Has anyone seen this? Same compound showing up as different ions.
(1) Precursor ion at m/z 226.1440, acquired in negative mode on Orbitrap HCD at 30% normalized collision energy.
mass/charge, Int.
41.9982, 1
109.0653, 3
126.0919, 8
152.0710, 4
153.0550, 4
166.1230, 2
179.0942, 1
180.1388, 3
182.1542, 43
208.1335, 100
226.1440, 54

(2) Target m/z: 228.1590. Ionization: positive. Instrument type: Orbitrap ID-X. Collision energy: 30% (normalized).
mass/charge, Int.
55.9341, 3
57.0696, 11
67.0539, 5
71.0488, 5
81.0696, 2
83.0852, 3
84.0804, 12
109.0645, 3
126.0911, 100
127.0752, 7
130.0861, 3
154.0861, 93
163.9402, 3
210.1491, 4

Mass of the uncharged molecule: 227.1513 from 226.1440 as [M-H]-, 227.1517 from 228.1590 as [M+H]+.
{"formula": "C12H21NO3", "fragments": "from the [M+H]+ precursor, 154.0861 C8H12NO2+, 127.0752 C7H11O2+, 126.0911 C7H12NO+, 84.0804 C5H10N+, 57.0696 C4H9+", "smiles": "C1(CC(=O)NC(C)(C)C)(C(=O)O)CCCC1"}
